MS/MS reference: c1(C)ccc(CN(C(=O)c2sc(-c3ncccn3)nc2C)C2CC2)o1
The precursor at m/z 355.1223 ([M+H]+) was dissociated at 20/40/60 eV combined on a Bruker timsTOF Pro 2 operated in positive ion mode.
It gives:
Tall | 204.0232 [C9H6N3OS+], 261.0810 [C12H13N4OS+], 355.1230 [C18H19N4O2S+]
Medium | 95.0491 [C6H7O+], 106.0402, 176.0281 [C8H6N3S+], 177.0356, 178.0422 [C8H8N3S+], 191.0513, 204.0596, 205.0668, 245.0495 [C11H9N4OS+]
